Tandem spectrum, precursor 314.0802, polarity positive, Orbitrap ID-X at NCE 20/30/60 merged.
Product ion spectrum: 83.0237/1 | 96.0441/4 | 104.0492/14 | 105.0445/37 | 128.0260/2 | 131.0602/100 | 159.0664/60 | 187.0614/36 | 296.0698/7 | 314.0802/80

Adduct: [M+H]+
Formula: C15H12ClN5O
Fragments: 296.0698 C15H11ClN5+, 187.0614 C9H7N4O+, 159.0664 C8H7N4+, 104.0492 C7H6N+
Neutral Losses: H2O (water) to 296.0698
Smiles: O=C(Cc1nc(-c2ccccn2)n[nH]1)Nc1ccc(Cl)cc1
